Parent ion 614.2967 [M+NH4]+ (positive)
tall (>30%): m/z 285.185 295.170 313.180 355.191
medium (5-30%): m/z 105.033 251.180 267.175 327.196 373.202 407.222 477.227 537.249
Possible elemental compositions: C29H43Cl2FN6S (-0.4 ppm), C24H42F2N6O5S2 (+0.4 ppm), C33H40O10 (+1.2 ppm), C23H41FN6O9S (-1.8 ppm), C26H37FN6O9 (+3.8 ppm); 281 CHNOPSFCl formulas within 5 ppm
What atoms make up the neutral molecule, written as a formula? C33H40O10
The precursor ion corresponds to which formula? C33H44NO10+
Assign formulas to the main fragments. 477.227 C29H33O6+, 373.202 C22H29O5+, 355.191 C22H27O4+
Which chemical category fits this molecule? Prenol lipids / Diterpenoids
Annotated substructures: ester; ketone; benzene ring
Molecular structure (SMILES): CC(=O)OC1C(C)=CC(=O)C(OC(C)=O)C(C)(C)C=CC(C)C(=O)C2(OC(C)=O)CC(C)C(OC(=O)c3ccccc3)C12
Instrument: Orbitrap ID-X
CE: NCE 15
